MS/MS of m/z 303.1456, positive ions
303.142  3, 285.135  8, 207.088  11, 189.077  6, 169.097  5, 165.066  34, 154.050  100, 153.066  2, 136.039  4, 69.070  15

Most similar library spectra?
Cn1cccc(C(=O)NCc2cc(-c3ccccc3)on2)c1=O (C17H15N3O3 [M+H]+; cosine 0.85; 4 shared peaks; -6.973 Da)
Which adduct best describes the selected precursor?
[M+H]+
Which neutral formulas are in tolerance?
C15H18N4O3 (+1.4 ppm), C12H25ClF2N2S (-3.9 ppm), C11H22F3N2O2P (+4.1 ppm), C10H19ClN8O (+4.3 ppm); 17 CHNOPSFCl formulas within 5 ppm
Which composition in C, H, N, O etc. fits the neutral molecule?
C15H18N4O3
Observed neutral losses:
H2O (water) to 285.135
Annotated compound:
N-[(5-cyclopentyl-1,2,4-oxadiazol-3-yl)methyl]-2-cyclopropyl-1,3-oxazole-4-carboxamide
SMILES:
O=C(NCc1noc(C2CCCC2)n1)c1coc(C2CC2)n1
Instrument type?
Orbitrap ID-X
Which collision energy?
NCE 30
